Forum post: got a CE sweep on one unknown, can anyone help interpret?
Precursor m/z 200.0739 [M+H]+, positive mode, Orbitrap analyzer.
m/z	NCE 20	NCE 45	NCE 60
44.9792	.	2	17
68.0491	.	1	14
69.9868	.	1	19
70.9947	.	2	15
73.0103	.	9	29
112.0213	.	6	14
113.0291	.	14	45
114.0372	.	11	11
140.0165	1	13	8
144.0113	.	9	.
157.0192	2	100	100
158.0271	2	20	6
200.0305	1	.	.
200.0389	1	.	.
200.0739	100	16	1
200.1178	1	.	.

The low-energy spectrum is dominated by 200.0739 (C9H14NO2S+), the high-energy spectrum by 157.0192 (C6H7NO2S+).
What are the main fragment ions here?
158.0271 C6H8NO2S+, 157.0192 C6H7NO2S+, 140.0165 C6H6NOS+, 114.0372 C5H8NS+, 113.0291 C5H7NS+, 112.0213 C5H6NS+
Candidate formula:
C9H13NO2S
Give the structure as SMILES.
Cc1nc(CC(C)C)sc1C(=O)O
